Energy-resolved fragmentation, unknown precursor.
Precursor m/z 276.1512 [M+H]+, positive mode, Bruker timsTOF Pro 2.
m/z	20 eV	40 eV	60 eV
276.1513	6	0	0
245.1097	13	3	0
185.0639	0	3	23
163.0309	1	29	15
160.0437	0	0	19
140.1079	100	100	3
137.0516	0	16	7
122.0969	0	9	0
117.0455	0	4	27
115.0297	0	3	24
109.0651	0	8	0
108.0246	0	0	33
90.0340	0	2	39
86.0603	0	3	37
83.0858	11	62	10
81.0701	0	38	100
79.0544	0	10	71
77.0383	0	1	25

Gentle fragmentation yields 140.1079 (C8H14NO+) as the main ion, while stronger fragmentation makes 81.0701 (C6H9+) the main ion.
- Can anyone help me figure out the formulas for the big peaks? 245.1097 C14H14FN2O+; 185.0639 C12H8FN+; 160.0437 C9H5FN2+; 140.1079 C8H14NO+; 137.0516 C7H6FN2+; 108.0246 C6H3FN+; 90.0340 C6H4N+; 86.0603 C4H8NO+
- Which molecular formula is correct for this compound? C15H18FN3O
- 2D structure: CNC(=O)C1CCC(Nc2cccc(F)c2C#N)CC1
